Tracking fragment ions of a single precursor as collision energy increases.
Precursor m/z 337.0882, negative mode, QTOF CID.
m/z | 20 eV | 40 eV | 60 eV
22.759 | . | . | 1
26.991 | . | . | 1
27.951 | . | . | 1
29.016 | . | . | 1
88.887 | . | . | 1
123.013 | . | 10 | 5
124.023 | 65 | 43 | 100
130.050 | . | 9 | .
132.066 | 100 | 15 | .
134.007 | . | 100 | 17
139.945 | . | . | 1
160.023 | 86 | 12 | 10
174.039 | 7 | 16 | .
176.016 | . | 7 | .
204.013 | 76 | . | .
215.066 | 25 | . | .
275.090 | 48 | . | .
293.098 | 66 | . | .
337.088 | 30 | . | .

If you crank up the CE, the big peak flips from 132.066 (C5H10NO3-) to 124.023 (C6H6NS-).
What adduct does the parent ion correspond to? [M-H]-
Major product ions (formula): 293.098 C14H17N2O3S-; 215.066 C12H11N2S-; 204.013 C10H6NO2S-; 160.023 C9H6NS-; 134.007 C7H4NS-; 132.066 C5H10NO3-; 124.023 C6H6NS-
What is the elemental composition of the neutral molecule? C15H18N2O5S
Tentative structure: COCCN(CC(=O)O)C(=O)CC1Sc2ccccc2NC1=O
